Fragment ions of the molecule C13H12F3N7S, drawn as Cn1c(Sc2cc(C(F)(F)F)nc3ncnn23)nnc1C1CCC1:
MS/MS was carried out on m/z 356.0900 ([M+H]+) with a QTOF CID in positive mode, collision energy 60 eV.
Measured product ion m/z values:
75.0041:85 75.9992:74 120.0063:150 127.0106:400 128.0061:90 139.0417:61 147.0174:341 148.0158:63 154.0209:74[C6H2F2N3+] 155.0172:135 169.0328:118[C6H3F2N4+] 175.0229:95 182.0281:372 187.0235:326[C6H2F3N4+] 189.0388:387[C6H4F3N4+] 202.0375:128 209.0388:188 228.0507:69 229.0454:999 255.0600:197
